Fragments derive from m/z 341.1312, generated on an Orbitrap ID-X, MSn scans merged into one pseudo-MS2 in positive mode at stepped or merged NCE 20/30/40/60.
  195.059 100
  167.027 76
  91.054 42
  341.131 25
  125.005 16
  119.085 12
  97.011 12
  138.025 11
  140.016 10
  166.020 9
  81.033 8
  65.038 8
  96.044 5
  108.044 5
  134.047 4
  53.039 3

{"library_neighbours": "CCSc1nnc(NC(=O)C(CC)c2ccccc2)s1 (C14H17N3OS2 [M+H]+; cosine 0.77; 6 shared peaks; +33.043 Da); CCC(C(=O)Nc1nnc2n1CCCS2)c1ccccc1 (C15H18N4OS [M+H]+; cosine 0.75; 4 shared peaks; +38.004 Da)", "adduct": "[M+H]+", "candidate_formulas": "C9H18F2N8O2S (-0.7 ppm), C19H20N2O2S (-1.8 ppm), C12H23ClFN4O2P (+2.4 ppm); 35 CHNOPSFCl formulas within 5 ppm", "formula": "C19H20N2O2S", "fragments": "195.059 C9H11N2OS+; 167.027 C7H7N2OS+; 166.020 C7H6N2OS+; 138.025 C6H6N2S+; 119.085 C9H11+; 91.054 C7H7+; 53.039 C4H5+", "diagnostic_ions": "91.054 = benzyl/tropylium", "rdbe": "11", "groups": "amide; benzene ring; thiazole", "name": "N-(6-Ethoxy-benzothiazol-2-yl)-2-phenyl-butyramide", "smiles": "c1(C(CC)C(=O)Nc2nc3ccc(OCC)cc3s2)ccccc1"}
